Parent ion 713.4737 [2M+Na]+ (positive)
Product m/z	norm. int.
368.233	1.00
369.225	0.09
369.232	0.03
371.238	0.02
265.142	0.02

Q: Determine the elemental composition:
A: C20H31N3O2
Q: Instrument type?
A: Bruker timsTOF Pro 2
Q: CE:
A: stepped 20/40/60 eV
Q: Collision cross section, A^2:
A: 264.9
